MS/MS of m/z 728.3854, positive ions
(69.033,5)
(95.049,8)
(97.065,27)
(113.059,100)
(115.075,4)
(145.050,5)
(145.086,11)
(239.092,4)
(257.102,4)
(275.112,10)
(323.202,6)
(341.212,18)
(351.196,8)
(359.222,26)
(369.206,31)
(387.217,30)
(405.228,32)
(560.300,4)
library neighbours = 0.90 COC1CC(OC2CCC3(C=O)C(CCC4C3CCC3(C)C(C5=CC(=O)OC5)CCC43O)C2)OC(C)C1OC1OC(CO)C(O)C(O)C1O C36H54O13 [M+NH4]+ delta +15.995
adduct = [M+NH4]+
formula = C36H54O14
fragments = 405.228 C23H33O6+; 369.206 C23H29O4+; 113.059 C6H9O2+
class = Steroid lactones
np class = Terpenoids / Steroids
name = Strophanthin K
smiles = COC1CC(OC2CCC3(C=O)C4CCC5(C)C(C6=CC(=O)OC6)CCC5(O)C4CCC3(O)C2)OC(C)C1OC1OC(CO)C(O)C(O)C1O
instrument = Orbitrap ID-X
collision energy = NCE 20
